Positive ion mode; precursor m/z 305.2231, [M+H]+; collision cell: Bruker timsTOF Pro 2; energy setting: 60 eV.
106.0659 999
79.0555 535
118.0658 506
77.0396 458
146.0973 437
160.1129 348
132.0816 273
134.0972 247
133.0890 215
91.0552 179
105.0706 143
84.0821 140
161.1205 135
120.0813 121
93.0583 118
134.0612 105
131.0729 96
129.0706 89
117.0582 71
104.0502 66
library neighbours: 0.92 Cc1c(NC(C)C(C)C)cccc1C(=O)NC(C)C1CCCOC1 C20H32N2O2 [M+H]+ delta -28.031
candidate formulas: C18H28N2O2 (+2.5 ppm), C16H33O3P (-3.0 ppm), C13H26F2N6 (-9.5 ppm); 9 CHNOPSFCl formulas within 10 ppm
formula: C18H28N2O2
fragments: 160.1129 C11H14N+, 146.0973 C10H12N+, 134.0972 C9H12N+, 133.0890 C9H11N+, 132.0816 C9H10N+, 118.0658 C8H8N+, 106.0659 C7H8N+, 77.0396 C6H5+
smiles: Cc1c(NC(C)C(C)C)cccc1C(=O)N1CCC(O)CC1
